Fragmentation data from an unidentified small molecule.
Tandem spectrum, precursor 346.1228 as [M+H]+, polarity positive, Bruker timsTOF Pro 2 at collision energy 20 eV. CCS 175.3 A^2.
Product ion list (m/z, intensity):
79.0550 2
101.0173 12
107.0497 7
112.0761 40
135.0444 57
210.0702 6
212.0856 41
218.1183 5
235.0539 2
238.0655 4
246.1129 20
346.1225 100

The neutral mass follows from [M+H]+ as 346.1228 - 1.0073 = 345.1155 Da.
Mass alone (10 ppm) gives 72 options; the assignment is C17H19N3O3S, error +2.4 ppm, RDBE 10.
Fragment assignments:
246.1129 C14H16NO3+, loss of C3H4N2S
212.0856 C9H14N3OS+, loss of C8H6O2
135.0444 C8H7O2+, loss of C9H13N3OS
112.0761 C6H10NO+, loss of C11H10N2O2S
101.0173 C3H5N2S+, loss of C14H15NO3
Result: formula C17H19N3O3S, SMILES O=C(Nc1nccs1)C1CCN(C(=O)C2CC2c2ccco2)CC1
